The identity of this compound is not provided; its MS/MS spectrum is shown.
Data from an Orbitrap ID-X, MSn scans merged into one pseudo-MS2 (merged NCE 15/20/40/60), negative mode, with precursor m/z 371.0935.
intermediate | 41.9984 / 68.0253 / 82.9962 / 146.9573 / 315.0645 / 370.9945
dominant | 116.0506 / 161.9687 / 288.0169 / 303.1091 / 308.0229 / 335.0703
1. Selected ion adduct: [M+Cl]-
2. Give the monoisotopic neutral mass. 336.1256
3. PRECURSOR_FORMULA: C15H20ClN4O3S-
4. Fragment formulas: 68.0253 C2H2N3-
5. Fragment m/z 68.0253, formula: C2H2N3-
6. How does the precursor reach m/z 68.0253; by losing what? C13H18ClNO3S
7. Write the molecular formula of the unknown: C15H20N4O3S
8. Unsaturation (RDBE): 8
9. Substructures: sulfone; secondary amine; benzene ring; piperidine
10. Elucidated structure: CS(=O)(=O)c1cccc(OCc2cn(C3CCNCC3)nn2)c1
